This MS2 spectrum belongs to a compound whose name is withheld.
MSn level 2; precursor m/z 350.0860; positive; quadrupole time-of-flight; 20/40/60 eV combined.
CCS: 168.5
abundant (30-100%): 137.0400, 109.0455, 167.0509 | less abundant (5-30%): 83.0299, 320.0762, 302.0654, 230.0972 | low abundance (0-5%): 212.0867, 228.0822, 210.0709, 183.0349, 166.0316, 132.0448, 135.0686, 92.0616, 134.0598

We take [M+H]+, so the intact neutral weighs 350.0860 - 1.0073 = 349.0787 Da.
Mass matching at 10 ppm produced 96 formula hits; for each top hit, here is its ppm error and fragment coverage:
C15H10F3N5O2 +0.2 ppm, 100%
C17H16FNO4S +0.9 ppm, 100%
C10H16FN7O2S2 -1.1 ppm, 100%
C16H14F2N3O2P -1.3 ppm, 100%
C12H17ClFN5O2S +3.4 ppm, 100%
Fragment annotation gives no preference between C17H16FNO4S and C15H10F3N5O2; C17H16FNO4S is the formula (+0.9 ppm, RDBE 10).
Major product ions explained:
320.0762 C16H15FNO3S+, loss of formaldehyde (CH2O)
167.0509 C9H8FO2+, loss of C8H9NO2S
137.0400 C8H6FO+, loss of C9H11NO3S
109.0455 C7H6F+, loss of C10H11NO4S; fluorobenzyl
83.0299 C5H4F+, loss of C12H13NO4S
Product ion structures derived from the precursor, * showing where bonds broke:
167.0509 *Cc1cc(F)cc2c1OCOC2
The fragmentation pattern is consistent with O=C(CS(=O)Cc1cc(F)cc2c1OCOC2)Nc1ccccc1, formula C17H16FNO4S.
